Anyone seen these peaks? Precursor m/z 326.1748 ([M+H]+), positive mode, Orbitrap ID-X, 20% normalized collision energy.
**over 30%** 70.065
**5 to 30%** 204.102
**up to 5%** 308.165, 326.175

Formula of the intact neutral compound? C20H23NO3
For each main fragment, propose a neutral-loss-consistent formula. 308.165 C20H22NO2+, 204.102 C12H14NO2+, 70.065 C4H8N+
Which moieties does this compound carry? amide, phenol, alcohol, benzene ring, pyrrolidine
Q: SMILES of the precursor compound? O=C(Cc1ccc(O)cc1)N1CCCC1CC(O)c1ccccc1
